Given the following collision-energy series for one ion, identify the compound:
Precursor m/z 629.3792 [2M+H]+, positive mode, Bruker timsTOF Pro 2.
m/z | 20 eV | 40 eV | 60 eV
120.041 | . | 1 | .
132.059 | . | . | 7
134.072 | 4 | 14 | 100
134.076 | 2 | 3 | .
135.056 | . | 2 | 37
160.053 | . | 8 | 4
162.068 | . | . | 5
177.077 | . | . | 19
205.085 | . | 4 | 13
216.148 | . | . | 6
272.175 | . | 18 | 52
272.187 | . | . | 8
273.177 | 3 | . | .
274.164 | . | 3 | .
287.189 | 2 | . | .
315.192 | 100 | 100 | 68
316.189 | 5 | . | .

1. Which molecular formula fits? C16H22N6O
2. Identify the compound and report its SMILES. CC1CC(C)CC(NC(=O)c2cccc(-n3nnnc3N)c2)C1
